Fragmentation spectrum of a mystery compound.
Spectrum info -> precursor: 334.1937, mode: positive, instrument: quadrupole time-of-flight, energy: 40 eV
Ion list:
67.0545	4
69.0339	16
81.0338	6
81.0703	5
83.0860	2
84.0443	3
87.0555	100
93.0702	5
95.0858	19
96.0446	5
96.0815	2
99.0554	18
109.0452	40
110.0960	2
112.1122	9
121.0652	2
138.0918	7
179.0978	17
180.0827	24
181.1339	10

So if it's [M+H]+, the molecule itself is 334.1937 - 1.0073 = 333.1864 Da.
Elemental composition C18H24FN3O2 (+3.5 ppm, RDBE 8), picked from 27 formulas within 10 ppm.
Assigned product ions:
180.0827 C10H11FNO+, loss of C8H14N2O
179.0978 C10H12FN2+, loss of C8H13NO2
109.0452 C7H6F+, loss of C11H19N3O2; fluorobenzyl
99.0554 C4H7N2O+, loss of C14H18FNO
95.0858 C7H11+, loss of C11H14FN3O2
87.0555 C3H7N2O+, loss of C15H18FNO
69.0339 C4H5O+, loss of C14H20FN3O
Suggested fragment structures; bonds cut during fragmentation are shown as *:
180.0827 *CCNC(=O)Cc1cccc(F)c1
109.0452 *Cc1cccc(F)c1
99.0554 *CC(=O)NCCN*
95.0858 *CC1C(C*)C1(C)C
Note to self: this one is CC1(C)C2CN(C(=O)NCCNC(=O)Cc3cccc(F)c3)CC21, C18H24FN3O2.
